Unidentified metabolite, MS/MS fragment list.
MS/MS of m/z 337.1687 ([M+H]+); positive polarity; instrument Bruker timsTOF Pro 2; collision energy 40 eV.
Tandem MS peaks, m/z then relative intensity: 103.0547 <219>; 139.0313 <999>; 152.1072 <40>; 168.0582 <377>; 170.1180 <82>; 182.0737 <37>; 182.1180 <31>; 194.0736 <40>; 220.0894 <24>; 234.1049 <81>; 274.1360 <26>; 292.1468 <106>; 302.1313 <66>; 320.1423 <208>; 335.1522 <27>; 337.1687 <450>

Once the [M+H]+ adduct is accounted for, M = 337.1687 - 1.0073 = 336.1614 Da.
For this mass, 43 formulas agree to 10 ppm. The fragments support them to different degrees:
C13H22F2N4O4 +1.5 ppm, 87%
C18H25ClN2O2 +2.9 ppm, 97%
C17H25N2O3P +3.4 ppm, 100%
C18H25ClN2O2 and C17H25N2O3P tie on the fragments. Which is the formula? C18H25ClN2O2 (+2.9 ppm, RDBE 7).
Main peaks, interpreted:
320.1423 C18H23ClNO2+, loss of ammonia (H3N)
302.1313 C18H21ClNO+, loss of H5NO
292.1468 C17H23ClNO+, loss of formamide (or NH3 + CO) (CH3NO)
234.1049 C14H17ClN+, loss of C4H9NO2
170.1180 C9H16NO2+, loss of C9H10ClN
168.0582 C9H11ClN+, loss of C9H15NO2
152.1072 C9H14NO+, loss of C9H12ClNO
139.0313 C8H8Cl+, loss of C10H18N2O2
103.0547 C8H7+, loss of C10H19ClN2O2
Bond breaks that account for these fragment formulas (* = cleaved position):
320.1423 *C(=O)C1CCOC1C1CCN(CCc2ccccc2Cl)CC1
292.1468 *C1CCOC1C1CCN(CCc2ccccc2Cl)CC1
234.1049 *C(*)C1CCN(CCc2ccccc2Cl)CC1
152.1072 *C1CCOC1C1CCN(*)CC1
Spectrum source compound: NC(=O)C1CCOC1C1CCN(CCc2ccccc2Cl)CC1, C18H25ClN2O2.
